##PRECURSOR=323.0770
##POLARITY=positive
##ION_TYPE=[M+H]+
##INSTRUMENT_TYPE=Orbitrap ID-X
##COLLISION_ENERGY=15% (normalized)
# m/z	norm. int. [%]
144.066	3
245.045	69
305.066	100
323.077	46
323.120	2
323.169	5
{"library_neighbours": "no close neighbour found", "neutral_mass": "322.0689", "candidate_formulas": "C10H17F3O6S (-0.2 ppm), C8H11F5N4O4 (-1.0 ppm), C15H14O8 (+2.7 ppm); 42 CHNOPSFCl formulas within 5 ppm", "formula": "C15H14O8", "fragments": "305.066 C15H13O7+; 245.045 C13H9O5+", "groups": "ester, phenol, alcohol, methoxy, benzene ring", "smiles": "COC(=O)c1c(O)c(O)cc2oc3c(c(=O)c12)COC(C)(O)C3"}
